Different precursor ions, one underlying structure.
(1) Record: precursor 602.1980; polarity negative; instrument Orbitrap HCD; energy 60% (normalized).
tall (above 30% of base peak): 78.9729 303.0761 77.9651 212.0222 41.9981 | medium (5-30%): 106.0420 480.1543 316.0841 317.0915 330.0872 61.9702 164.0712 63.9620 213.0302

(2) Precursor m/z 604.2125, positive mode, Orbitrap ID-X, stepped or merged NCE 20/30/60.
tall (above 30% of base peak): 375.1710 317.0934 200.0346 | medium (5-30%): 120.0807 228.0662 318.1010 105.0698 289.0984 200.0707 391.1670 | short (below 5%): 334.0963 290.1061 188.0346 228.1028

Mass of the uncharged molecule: 603.2053 from 602.1980 as [M-H]-, 603.2052 from 604.2125 as [M+H]+.
- Molecular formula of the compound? C32H33N3O7S
- Product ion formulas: from the [M-H]- precursor, 164.0712 C9H10NO2-; 78.9729 HNO2S-; 77.9651 NO2S-; 61.9702 NOS-; 41.9981 CNO-
- Any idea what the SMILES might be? CCOc1c2c(c(OCC)c3ncccc13)CN(c1ccc(CS(=O)(=O)NC(=O)Cc3ccccc3OC)cc1C)C2=O
